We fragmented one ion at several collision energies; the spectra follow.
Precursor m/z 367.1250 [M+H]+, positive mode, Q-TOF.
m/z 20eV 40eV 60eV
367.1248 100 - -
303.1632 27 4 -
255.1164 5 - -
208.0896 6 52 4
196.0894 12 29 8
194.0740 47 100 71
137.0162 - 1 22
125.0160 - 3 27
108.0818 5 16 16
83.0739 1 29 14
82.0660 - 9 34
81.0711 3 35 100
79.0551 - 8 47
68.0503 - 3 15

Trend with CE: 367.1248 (C18H24ClN2O2S+) dominant early, 81.0711 (C6H9+) dominant late.
Question: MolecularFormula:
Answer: C18H23ClN2O2S
Question: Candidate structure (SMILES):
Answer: O=S(=O)(CC1(C#N)CCCC1)N1CCC(c2ccc(Cl)cc2)CC1
